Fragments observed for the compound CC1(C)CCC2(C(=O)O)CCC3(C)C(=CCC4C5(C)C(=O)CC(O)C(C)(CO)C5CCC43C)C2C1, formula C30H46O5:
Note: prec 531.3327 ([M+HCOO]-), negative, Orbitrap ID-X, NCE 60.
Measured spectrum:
+++ >30% at m/z 485.3254.
++ 5-30% at m/z 44.9978 71.0498 391.2981.
